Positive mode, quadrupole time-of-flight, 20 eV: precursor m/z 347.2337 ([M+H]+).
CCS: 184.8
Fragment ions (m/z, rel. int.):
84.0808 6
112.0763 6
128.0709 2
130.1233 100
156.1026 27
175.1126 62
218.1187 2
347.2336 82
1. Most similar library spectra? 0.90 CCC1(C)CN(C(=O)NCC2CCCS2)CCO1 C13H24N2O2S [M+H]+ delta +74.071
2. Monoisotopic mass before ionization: 346.2256
3. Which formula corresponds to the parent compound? C20H30N2O3
4. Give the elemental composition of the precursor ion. C20H31N2O3+
5. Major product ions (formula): 175.1126 C12H15O+, 156.1026 C8H14NO2+, 130.1233 C7H16NO+
6. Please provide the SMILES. CCOCC1CCN(C(=O)NCC2CCCc3cc(OC)ccc32)C1
